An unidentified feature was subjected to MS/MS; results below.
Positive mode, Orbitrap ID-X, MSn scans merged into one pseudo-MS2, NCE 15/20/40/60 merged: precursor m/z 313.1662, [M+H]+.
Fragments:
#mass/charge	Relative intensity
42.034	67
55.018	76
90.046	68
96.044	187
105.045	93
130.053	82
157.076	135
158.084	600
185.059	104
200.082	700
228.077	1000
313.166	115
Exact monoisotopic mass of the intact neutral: 312.1586
Precursor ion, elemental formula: C17H21N4O2+
Fragment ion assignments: 228.077 C12H10N3O2+; 200.082 C11H10N3O+; 105.045 C6H5N2+; 96.044 C5H6NO+; 55.018 C3H3O+
Deduce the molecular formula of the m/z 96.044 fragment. C5H6NO+
Determine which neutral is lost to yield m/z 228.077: C5H11N
Formula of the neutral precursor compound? C17H20N4O2
Rings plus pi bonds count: 10
Annotated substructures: amide; pyridine; pyrimidine
Identify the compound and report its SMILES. Cc1nc(-c2cccnc2)[nH]c(=O)c1CC(=O)NC(C)C1CC1
